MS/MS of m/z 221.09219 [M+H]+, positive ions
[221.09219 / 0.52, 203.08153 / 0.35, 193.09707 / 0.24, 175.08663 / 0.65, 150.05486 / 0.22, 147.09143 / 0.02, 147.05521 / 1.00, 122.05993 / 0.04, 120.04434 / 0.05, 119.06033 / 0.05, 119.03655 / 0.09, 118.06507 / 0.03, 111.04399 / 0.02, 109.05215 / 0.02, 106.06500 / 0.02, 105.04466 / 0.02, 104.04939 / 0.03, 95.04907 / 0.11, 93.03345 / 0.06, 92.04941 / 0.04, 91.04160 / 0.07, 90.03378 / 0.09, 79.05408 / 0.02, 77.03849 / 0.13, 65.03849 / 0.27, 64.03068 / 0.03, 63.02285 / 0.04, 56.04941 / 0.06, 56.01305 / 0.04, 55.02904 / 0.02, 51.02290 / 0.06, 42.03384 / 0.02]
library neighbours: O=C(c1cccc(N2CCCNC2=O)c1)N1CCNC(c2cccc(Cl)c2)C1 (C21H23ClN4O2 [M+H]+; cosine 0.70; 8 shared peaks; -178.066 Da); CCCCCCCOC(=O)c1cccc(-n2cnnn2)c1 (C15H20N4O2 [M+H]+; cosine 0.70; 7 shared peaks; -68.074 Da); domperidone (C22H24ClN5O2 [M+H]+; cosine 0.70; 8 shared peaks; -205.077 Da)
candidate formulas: C11H12N2O3 (+0.6 ppm), C9H14F2N2S (+1.5 ppm), C6H13ClN6O (+4.4 ppm), C8H13FN2O4 (-4.6 ppm)
formula: C11H12N2O3
fragments: 203.08153 C11H11N2O2+, 175.08663 C10H11N2O+, 147.05521 C8H7N2O+
rdbe: 7
smiles: N1CCCN(c2cccc(C(=O)O)c2)C1=O
instrument: Orbitrap ID-X, MSn scans merged into one pseudo-MS2
collision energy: stepped or merged NCE 20/30/40/45/60
